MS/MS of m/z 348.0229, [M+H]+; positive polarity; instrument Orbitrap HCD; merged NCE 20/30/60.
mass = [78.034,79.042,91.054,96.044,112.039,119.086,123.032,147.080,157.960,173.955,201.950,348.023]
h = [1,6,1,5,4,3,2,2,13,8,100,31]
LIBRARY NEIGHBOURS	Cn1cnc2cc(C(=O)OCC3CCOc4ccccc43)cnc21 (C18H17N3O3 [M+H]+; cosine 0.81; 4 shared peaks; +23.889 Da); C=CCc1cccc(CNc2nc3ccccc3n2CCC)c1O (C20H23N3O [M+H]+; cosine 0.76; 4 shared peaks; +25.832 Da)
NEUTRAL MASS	347.0157
FORMULA	C16H14BrNO3
FRAGMENTS	201.950 C6H5BrNO2+; 173.955 C5H5BrNO+; 157.960 C5H5BrN+
RDBE	10
SMILES	Cc1ccc(C(=O)C(C)OC(=O)c2ccc(Br)cn2)cc1
